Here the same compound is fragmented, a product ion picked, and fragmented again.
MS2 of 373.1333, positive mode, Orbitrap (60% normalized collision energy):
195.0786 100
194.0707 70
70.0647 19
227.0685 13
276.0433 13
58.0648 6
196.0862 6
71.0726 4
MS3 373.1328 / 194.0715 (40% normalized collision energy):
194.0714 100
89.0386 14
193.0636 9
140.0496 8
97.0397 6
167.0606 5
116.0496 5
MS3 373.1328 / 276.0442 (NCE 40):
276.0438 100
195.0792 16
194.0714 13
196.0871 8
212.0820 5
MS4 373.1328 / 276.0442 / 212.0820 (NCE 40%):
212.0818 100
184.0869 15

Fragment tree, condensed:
C18H21N4O3S+, minus C6H13NO3S gives C12H8N3+
- which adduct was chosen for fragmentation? [M+H]+
- Composition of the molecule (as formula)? C18H20N4O3S
- SMILES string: CC1CN(S(=O)(=O)c2cccc(-c3cn4cccnc4n3)c2)CC(C)O1
